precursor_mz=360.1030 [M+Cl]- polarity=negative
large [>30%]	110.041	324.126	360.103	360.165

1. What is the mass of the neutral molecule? 325.1339
2. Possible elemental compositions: C10H24N5O3PS (-0.5 ppm), C17H16FN5O (-0.9 ppm), C12H25ClN3O3P (+4.3 ppm), C12H19N7O2S (+4.6 ppm); 20 CHNOPSFCl formulas within 5 ppm
3. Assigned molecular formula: C17H16FN5O
4. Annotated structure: O=C(NCCn1ccc(-c2ccccn2)n1)Nc1ccc(F)cc1
5. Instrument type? Orbitrap ID-X
6. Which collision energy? NCE 15/20/60 merged
